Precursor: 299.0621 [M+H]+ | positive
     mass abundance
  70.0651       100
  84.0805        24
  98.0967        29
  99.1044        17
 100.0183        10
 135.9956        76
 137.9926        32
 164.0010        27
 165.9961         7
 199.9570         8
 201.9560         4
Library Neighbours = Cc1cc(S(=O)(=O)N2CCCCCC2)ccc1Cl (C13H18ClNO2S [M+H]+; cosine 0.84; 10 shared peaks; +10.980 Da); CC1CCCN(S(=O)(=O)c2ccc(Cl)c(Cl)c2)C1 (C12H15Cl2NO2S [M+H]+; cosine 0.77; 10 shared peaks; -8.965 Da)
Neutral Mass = 298.0543
Formula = C13H15ClN2O2S
Fragments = 135.9956 C7H3ClN+, 98.0967 C6H12N+, 70.0651 C4H8N+
Smiles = N#Cc1ccc(S(=O)(=O)N2CCCCCC2)cc1Cl
Instrument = Bruker timsTOF Pro 2
Collision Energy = 40 eV
Ccs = 166.4
